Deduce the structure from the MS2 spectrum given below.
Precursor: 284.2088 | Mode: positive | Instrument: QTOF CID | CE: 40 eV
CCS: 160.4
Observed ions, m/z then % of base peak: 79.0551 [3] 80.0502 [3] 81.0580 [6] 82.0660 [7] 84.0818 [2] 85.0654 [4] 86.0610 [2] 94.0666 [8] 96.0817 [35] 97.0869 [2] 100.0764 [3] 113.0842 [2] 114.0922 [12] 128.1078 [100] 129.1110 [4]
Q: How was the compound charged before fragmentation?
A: [M+H]+
Q: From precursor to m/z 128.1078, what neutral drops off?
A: C6H12N4O
Q: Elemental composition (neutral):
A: C13H25N5O2
Q: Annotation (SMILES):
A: C1C(OC)CC(CN(C)Cc2nc(N(C)C)no2)N1C
